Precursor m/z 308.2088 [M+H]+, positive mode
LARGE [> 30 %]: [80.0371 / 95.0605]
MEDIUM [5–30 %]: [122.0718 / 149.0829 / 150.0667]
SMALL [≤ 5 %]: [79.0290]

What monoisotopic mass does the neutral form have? 307.2008
Composition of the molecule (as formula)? C15H25N5O2
Fragmentation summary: 149.0829 C7H9N4+; 95.0605 C5H7N2+; 80.0371 C4H4N2+
Structure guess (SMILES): CC1CN(C(=O)c2cnc(N(C)C)cn2)CC(C)N1CCO
Which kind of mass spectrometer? Bruker timsTOF Pro 2
Which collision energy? 60 eV
CCS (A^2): 178.8
